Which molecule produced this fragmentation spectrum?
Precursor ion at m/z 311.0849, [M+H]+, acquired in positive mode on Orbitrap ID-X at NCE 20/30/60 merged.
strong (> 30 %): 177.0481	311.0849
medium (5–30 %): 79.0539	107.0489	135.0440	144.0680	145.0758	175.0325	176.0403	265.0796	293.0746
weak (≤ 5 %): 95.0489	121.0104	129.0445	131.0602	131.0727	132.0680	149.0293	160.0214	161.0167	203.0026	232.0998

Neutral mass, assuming [M+H]+: 311.0849 - 1.0073 = 310.0776 Da.
Searched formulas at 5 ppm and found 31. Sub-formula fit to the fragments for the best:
C17H14N2O2S +0.1 ppm, 99%
C11H13F3N2O5 -0.1 ppm, 90%
C8H16FN6O2PS -0.3 ppm, 98%
C14H15FN2O3S -3.6 ppm, 99%
Tied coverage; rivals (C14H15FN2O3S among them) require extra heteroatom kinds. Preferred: C17H14N2O2S, +0.1 ppm, RDBE 12.
Product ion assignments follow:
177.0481 C9H9N2S+, loss of C8H6O2
176.0403 C9H8N2S+, loss of C8H7O2
135.0440 C8H7O2+, loss of C9H8N2S
107.0489 C7H7O+, loss of C10H8N2OS
79.0539 C6H7+, loss of C11H8N2O2S
In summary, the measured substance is Cc1nnc(SC(C(=O)O)c2ccccc2)c2ccccc12, of composition C17H14N2O2S.
